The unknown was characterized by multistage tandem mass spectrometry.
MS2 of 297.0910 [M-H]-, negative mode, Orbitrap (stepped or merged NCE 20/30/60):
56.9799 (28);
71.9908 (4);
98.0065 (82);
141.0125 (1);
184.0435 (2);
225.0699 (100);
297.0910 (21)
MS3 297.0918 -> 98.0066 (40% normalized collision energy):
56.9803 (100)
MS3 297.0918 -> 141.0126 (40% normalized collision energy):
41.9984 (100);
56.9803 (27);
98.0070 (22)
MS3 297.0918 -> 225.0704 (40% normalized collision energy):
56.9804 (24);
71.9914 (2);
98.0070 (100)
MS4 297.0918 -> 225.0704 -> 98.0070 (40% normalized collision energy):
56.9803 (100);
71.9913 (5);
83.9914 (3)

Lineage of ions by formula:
C13H17N2O4S- -(C9H13NO4)-> C4H4NS-
C13H17N2O4S- -(C8H12O3)-> C5H5N2OS-
C13H17N2O4S- -(C3H4O2)-> C10H13N2O2S- -(C6H9NO2)-> C4H4NS-
formula: C13H18N2O4S
smiles: Cc1nscc1C(=O)N(CCC(=O)O)CC1CCCO1
